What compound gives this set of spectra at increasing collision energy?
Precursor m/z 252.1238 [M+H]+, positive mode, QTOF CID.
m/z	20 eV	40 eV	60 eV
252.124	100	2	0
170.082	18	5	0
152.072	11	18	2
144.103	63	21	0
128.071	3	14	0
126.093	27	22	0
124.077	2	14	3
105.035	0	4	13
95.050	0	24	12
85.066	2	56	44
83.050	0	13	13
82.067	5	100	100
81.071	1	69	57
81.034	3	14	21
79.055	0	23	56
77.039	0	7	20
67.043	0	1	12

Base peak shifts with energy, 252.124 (C13H18NO4+) first, then 82.067 (C5H8N+) at the top of the ramp.
Which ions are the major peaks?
170.082 C8H12NO3+, 152.072 C8H10NO2+, 144.103 C7H14NO2+, 128.071 C6H10NO2+, 126.093 C7H12NO+, 124.077 C7H10NO+, 105.035 C7H5O+, 95.050 C6H7O+
Top-ranked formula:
C13H17NO4
Structural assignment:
O=C(O)CC1CCN(C(=O)Cc2ccoc2)CC1
